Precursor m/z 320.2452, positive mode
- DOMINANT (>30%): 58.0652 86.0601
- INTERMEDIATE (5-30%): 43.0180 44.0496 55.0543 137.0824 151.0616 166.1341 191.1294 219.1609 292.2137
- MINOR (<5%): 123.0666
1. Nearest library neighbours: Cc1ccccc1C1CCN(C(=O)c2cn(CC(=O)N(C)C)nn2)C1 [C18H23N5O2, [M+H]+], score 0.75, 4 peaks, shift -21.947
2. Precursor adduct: [M+H]+
3. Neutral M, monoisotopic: 319.2372
4. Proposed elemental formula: C17H29N5O
5. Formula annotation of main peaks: 86.0601 C4H8NO+, 58.0652 C3H8N+, 44.0496 C2H6N+
6. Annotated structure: CC1CC(C)CN(c2nnc(C3CCC3)n2CC(=O)N(C)C)C1
7. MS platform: Orbitrap ID-X
8. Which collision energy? 60% (normalized)
